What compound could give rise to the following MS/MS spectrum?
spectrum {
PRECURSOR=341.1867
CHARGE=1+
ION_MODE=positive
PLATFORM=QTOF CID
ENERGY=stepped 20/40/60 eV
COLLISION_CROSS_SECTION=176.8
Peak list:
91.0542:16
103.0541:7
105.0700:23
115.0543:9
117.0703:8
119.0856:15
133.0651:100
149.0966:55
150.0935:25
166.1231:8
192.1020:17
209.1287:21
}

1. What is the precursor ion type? [M+H]+
2. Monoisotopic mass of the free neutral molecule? 340.1787
3. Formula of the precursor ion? C20H25N2O3+
4. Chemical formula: C20H24N2O3
5. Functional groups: alcohol; methoxy; urea; benzene ring
6. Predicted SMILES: COc1ccc(C)cc1CCNC(=O)NC1c2ccccc2CC1O
